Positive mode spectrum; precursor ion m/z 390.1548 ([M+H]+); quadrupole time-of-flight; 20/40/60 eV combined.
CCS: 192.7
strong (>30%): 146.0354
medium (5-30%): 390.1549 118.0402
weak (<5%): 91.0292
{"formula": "C19H18F3N5O", "precursor_ion": "C19H19F3N5O+", "name": "1-{pyrazolo[1,5-a]pyrimidine-3-carbonyl}-4-{[3-(trifluoromethyl)phenyl]methyl}piperazine", "smiles": "O=C(c1cnn2cccnc12)N1CCN(Cc2cccc(C(F)(F)F)c2)CC1"}
